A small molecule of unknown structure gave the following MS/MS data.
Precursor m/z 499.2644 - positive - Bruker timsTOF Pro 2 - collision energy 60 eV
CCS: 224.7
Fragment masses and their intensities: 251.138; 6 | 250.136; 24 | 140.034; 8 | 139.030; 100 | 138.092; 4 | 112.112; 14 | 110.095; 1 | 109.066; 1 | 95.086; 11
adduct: [2M+H]+
formula: C13H16FN3O
smiles: O=C(Nc1ccc(F)nc1)N1CCC2(CCC2)C1
name: N-(6-fluoropyridin-3-yl)-6-azaspiro[3.4]octane-6-carboxamide
